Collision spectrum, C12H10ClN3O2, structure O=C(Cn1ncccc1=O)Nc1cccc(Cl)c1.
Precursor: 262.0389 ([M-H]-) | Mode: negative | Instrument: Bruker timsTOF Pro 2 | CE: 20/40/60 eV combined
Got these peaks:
+++ (30-100%):
81.023 109.041
++ (5-30%):
82.030 262.039
CCS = 159.0
